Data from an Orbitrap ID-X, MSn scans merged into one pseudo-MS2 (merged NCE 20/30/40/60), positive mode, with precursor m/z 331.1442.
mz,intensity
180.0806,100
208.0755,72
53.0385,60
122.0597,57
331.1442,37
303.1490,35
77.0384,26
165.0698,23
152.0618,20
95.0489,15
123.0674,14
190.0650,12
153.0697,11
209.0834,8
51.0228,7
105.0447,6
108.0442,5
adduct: [M+H-H2O]+
formula: C21H20N2O3
precursor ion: C21H19N2O2+
fragments: 303.1490 C20H19N2O+; 122.0597 C7H8NO+; 77.0384 C6H5+
diagnostic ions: 77.0384 = phenyl
groups: amide; benzene ring
smiles: CCOc1cccc(C=NNC(=O)COc2ccc3ccccc3c2)c1
